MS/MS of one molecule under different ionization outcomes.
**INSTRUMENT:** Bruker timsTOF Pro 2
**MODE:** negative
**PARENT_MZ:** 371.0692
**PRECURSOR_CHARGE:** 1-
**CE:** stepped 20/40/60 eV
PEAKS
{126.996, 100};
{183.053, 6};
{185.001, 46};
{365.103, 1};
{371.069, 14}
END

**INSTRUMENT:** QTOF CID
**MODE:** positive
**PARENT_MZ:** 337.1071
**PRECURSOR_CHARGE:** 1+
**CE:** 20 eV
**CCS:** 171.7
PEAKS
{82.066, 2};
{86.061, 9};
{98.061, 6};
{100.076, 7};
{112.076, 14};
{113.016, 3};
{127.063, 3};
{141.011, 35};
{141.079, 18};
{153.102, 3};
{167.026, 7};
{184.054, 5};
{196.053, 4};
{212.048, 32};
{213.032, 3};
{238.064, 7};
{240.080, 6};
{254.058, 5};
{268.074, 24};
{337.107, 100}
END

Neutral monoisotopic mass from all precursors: 336.0998 from 371.0692 as [M+Cl]-, 336.0998 from 337.1071 as [M+H]+.
1. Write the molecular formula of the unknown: C15H17ClN4O3
2. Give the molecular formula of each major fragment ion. from the [M+Cl]- precursor, 126.996 C6H4ClO-
3. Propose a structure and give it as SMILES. O=C(COc1ccc(Cl)cc1)N1CCOC(Cn2ccnn2)C1
